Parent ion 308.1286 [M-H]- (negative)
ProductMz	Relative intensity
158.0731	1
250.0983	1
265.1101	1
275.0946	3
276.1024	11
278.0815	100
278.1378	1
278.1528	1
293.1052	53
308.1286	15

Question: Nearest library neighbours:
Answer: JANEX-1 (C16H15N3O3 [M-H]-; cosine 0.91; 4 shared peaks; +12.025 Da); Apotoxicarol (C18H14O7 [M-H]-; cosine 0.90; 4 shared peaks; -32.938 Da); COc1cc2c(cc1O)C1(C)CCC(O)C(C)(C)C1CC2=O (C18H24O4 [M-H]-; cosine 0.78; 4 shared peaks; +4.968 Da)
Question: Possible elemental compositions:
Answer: C19H19NO3 (-2.0 ppm), C10H21FN5O3P (-2.4 ppm), C12H24FN3OS2 (+4.5 ppm), C9H20ClF4N5 (+5.0 ppm), C14H22F3NOS (-5.0 ppm); 18 CHNOPSFCl formulas within 5 ppm
Question: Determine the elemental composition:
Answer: C19H19NO3
Question: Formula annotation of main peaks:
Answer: 293.1052 C18H15NO3-; 278.0815 C17H12NO3-; 276.1024 C18H14NO2-
Question: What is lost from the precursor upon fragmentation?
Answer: CH3 (a methyl radical) to 293.1052; CH4O (methanol) to 276.1024
Question: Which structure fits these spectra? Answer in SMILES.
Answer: COc1ccc2c(=O)c(-c3c(C)cc(C)cc3C)c(O)[nH]c2c1
Question: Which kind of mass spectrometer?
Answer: Orbitrap ID-X
Question: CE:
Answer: NCE 45
